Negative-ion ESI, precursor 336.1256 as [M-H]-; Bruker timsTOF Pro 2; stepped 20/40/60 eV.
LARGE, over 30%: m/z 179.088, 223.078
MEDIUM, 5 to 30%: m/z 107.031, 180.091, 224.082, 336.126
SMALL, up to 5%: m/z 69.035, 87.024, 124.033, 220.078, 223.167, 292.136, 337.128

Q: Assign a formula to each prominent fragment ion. 223.078 C12H12FO3-, 179.088 C11H12FO-, 107.031 C7H4F-, 87.024 C7H3-. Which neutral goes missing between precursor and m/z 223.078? C5H7NO2. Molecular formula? C17H20FNO5. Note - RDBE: 8. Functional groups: carboxylic acid; amide; benzene ring; morpholine; aryl fluoride. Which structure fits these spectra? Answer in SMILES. O=C(O)C1COCCN1C(=O)c1ccc(F)c(COCC2CC2)c1.
